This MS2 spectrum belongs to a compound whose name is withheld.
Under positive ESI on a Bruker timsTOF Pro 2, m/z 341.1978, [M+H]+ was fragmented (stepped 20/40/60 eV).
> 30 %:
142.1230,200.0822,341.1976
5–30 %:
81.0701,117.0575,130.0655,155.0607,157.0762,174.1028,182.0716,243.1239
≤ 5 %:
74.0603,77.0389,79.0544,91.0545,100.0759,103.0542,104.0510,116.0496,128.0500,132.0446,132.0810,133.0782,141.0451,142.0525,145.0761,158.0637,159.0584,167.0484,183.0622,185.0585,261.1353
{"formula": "C19H24N4O2", "smiles": "Cn1cc(-c2ccccc2)c(NC(=O)N2CCOCC2C2CCC2)n1"}
